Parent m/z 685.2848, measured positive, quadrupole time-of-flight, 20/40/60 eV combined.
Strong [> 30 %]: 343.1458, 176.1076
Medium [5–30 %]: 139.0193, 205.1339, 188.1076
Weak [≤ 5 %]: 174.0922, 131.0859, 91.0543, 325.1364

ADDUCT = [2M+H]+
PRECURSOR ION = C38H39F2N4O6+
FRAGMENTS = 343.1458 C19H20FN2O3+, 205.1339 C12H17N2O+, 139.0193 C7H4FO2+
FORMULA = C19H19FN2O3
RDBE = 11
GROUPS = amide; lactam; phenol; benzene ring; aryl fluoride
SMILES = CN1C(=O)CC(CNC(=O)c2ccc(O)cc2F)C1c1ccccc1
